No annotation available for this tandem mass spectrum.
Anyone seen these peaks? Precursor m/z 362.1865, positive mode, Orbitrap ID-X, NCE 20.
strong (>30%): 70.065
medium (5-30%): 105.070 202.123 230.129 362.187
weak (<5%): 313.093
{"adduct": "[M+H]+", "neutral_mass": "361.1790", "precursor_ion": "C22H24N3O2+", "fragments": "230.129 C13H16N3O+, 202.123 C13H16NO+, 105.070 C8H9+, 70.065 C4H8N+", "diagnostic_ions": "70.065 = pyrrolinium (proline/pyrrolidine immonium)", "formula": "C22H23N3O2", "rdbe": "13", "groups": "amide; benzene ring; pyrrolidine", "smiles": "Cc1cccc(-c2noc(C3CCCN3C(=O)C(C)c3ccccc3)n2)c1", "name": "1-{2-[3-(3-METHYLPHENYL)-1,2,4-OXADIAZOL-5-YL]PYRROLIDIN-1-YL}-2-PHENYLPROPAN-1-ONE"}
